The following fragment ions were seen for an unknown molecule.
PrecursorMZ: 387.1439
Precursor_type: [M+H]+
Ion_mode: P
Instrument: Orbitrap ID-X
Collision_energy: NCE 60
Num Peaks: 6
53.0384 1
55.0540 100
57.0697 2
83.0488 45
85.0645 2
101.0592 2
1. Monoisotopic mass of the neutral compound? 386.1366
2. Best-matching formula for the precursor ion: C21H23O7+
3. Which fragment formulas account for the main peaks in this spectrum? 83.0488 C5H7O+; 55.0540 C4H7+
4. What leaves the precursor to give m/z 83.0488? C16H16O6
5. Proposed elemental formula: C21H22O7
6. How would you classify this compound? Phenylpropanoids and polyketides > Coumarins and derivatives > Furanocoumarins
7. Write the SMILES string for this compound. C(COc1c2ccoc2cc2oc(=O)ccc12)(OC(=O)C(C)=CC)C(C)(C)O
8. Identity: Ostruthol
